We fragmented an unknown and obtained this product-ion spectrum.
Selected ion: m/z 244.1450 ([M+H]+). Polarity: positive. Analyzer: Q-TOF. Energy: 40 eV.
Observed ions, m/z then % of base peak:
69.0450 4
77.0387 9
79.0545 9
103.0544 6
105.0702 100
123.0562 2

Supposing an [M+H]+ ion, M works out to 244.1450 - 1.0073 = 243.1377 Da.
10 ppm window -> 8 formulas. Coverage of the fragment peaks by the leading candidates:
C6H19ClFN7 +1.1 ppm, 79%
C14H17N3O +2.3 ppm, 100%
C11H18FN3O2 -2.4 ppm, 95%
C12H22NO2P -4.5 ppm, 92%
C7H14FN9 +8.7 ppm, 100%
Coverage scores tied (C14H17N3O, C7H14FN9); formula set to C14H17N3O (+2.3 ppm, RDBE 8).
Observed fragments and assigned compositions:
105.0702 C8H9+, loss of C6H9N3O
103.0544 C8H7+, loss of C6H11N3O
79.0545 C6H7+, loss of C8H11N3O
77.0387 C6H5+, loss of C8H13N3O; phenyl
69.0450 C3H5N2+, loss of C11H13NO
Rough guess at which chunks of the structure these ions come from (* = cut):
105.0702 *Cc1cccc(C)c1
103.0544 *Cc1cccc(C)c1
79.0545 *c1cccc(*)c1
77.0387 *c1cccc(*)c1
Which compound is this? N-[(3-methylphenyl)methyl]-3-(1H-pyrazol-1-yl)propanamide, C14H17N3O, SMILES Cc1cccc(CNC(=O)CCn2cccn2)c1.
